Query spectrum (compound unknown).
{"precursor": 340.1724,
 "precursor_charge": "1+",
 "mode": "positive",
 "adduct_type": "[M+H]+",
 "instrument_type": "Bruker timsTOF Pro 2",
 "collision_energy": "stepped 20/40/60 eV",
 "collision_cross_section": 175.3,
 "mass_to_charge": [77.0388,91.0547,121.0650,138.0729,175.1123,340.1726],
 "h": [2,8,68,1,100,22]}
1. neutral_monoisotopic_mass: 339.1646
2. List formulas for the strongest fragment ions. 121.0650 C8H9O+; 91.0547 C7H7+
3. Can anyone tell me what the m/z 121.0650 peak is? C8H9O+
4. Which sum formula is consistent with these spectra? C18H23F2NO3
5. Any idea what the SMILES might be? COc1cccc(C2(C(=O)N3CCC(OC(F)F)C3)CCCC2)c1
